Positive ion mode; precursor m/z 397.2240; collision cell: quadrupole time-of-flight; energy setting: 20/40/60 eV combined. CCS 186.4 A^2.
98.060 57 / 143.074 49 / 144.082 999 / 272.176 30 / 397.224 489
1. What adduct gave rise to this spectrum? [M+H]+
2. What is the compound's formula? C22H28N4O3
3. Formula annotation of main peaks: 144.082 C10H10N+, 143.074 C10H9N+, 98.060 C5H8NO+
4. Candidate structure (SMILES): Cc1cn(CC(=O)N(CCNC(=O)C2CCC(=O)N2C)C2CC2)c2ccccc12
